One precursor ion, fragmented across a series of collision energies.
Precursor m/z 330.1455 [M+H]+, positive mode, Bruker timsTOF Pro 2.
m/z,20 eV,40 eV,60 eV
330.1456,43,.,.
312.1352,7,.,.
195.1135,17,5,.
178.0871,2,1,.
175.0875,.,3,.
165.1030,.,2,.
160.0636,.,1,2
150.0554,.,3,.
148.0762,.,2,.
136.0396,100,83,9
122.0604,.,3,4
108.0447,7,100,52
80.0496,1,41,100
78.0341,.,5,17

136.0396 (C7H6NO2+) dominates at low energy and 80.0496 (C5H6N+) at high energy.
Fragments	195.1135 C10H15N2O2+, 136.0396 C7H6NO2+, 108.0447 C6H6NO+, 80.0496 C5H6N+, 78.0341 C5H4N+
Formula	C17H19N3O4
Smiles	COc1ccc(C2OCCC2NC(=O)Cn2ccccc2=O)cn1
